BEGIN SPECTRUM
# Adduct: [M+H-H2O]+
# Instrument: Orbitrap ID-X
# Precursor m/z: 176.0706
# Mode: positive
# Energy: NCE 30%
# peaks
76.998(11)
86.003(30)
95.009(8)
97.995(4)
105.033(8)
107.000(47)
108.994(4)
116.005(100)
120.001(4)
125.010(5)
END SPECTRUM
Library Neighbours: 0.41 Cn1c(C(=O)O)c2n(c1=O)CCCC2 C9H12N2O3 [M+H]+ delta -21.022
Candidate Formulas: C10H11NO3 (0.0 ppm), C8H13F2NS (+1.1 ppm), C5H12ClN5O (+4.4 ppm)
Formula: C10H11NO3
